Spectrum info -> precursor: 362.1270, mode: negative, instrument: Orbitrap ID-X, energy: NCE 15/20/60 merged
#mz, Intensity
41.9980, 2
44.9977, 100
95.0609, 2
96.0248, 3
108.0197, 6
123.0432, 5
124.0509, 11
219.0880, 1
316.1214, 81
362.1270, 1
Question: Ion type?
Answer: [M+HCOO]-
Question: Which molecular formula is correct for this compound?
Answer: C15H16FN5O2
Question: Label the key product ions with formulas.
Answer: 316.1214 C15H15FN5O2-, 124.0509 C5H6N3O-, 123.0432 C5H5N3O-, 108.0197 C4H2N3O-
Question: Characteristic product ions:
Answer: 41.9980 = cyanate
Question: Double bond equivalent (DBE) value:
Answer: 10
Question: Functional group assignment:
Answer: amide, pyridine, pyrrolidine, pyrazole, aryl fluoride
Question: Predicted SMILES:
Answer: CC(=O)Nc1cnn(C2CCN(C(=O)c3ccncc3F)C2)c1
